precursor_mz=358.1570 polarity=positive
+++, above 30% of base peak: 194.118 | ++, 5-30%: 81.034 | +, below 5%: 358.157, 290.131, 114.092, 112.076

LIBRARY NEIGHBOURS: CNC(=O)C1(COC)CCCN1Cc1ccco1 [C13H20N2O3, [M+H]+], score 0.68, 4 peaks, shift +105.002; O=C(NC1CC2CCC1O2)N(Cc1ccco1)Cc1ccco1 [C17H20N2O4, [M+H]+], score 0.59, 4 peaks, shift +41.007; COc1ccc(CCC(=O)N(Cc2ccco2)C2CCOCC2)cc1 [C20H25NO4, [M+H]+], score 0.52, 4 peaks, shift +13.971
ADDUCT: [M+H]+
NEUTRAL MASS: 357.1489
FORMULA: C19H20FN3O3
FRAGMENTS: 194.118 C11H16NO2+, 81.034 C5H5O+
GROUPS: tertiary amine; benzene ring; furan; aryl fluoride
SMILES: Fc1ccccc1-c1noc(CN(Cc2ccco2)CC2CCCO2)n1
NAME: {[3-(2-fluorophenyl)-1,2,4-oxadiazol-5-yl]methyl}[(furan-2-yl)methyl][(oxolan-2-yl)methyl]amine
INSTRUMENT: Bruker timsTOF Pro 2
COLLISION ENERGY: 20 eV
CCS: 183.8
